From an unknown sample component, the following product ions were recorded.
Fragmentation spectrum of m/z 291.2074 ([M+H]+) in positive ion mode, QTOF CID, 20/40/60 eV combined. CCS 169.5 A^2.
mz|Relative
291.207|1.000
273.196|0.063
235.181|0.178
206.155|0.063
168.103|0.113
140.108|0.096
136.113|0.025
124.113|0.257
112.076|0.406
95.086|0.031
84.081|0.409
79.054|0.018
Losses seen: H2O (water) to 273.196. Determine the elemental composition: C17H26N2O2. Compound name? 1-[3-(2,3,3a,4,7,7a-hexahydro-1H-isoindole-2-carbonyl)piperidin-1-yl]propan-1-one. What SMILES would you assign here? CCC(=O)N1CCCC(C(=O)N2CC3CC=CCC3C2)C1.
